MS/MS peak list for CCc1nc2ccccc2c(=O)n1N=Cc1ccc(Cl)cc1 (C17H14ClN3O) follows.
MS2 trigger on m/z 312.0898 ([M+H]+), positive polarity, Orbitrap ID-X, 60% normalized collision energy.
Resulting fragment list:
175.087:100[C10H11N2O+] 120.044:16 160.063:14 92.049:11 56.049:6 173.071:4[C10H9N2O+] 130.065:2
